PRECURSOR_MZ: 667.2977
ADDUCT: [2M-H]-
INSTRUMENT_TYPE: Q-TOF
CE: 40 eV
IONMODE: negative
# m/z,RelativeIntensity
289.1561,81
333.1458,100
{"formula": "C17H22N2O5", "fragments": "333.1458 C17H21N2O5-, 289.1561 C16H21N2O3-", "groups": "carboxylic acid, amide, pyridine", "smiles": "C(=O)(O)c1ccc(C(=O)NC2CC(OCC)C23CCOCC3)nc1"}
